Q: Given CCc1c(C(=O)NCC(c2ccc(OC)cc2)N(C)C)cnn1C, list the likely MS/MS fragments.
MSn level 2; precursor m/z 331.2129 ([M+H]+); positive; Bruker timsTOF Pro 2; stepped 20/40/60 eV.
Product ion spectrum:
122.0484|0.06[C6H6N2O+] 137.0717|1.00[C7H9N2O+] 286.1554|0.22[C16H20N3O2+]
CCS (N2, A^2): 185.7
